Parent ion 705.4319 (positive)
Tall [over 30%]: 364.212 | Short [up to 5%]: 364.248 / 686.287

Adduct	[2M+Na]+
Neutral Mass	341.2216
Formula	C19H27N5O
Instrument	Bruker timsTOF Pro 2
Collision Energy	40 eV
Ccs	265.9
